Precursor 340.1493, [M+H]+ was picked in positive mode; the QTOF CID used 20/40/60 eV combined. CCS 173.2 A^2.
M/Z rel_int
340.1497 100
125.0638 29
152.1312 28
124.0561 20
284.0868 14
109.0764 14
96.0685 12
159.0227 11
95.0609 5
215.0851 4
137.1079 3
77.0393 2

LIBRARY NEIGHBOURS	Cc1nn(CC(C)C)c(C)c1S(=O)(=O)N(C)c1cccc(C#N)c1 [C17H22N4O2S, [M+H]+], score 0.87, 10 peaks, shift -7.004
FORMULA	C16H22FN3O2S
NEUTRAL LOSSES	C4H8 (butene) to 284.0868
RDBE	7
NAME	N-(2-fluorophenyl)-N,3,5-trimethyl-1-(2-methylpropyl)-1H-pyrazole-4-sulfonamide
SMILES	Cc1nn(CC(C)C)c(C)c1S(=O)(=O)N(C)c1ccccc1F
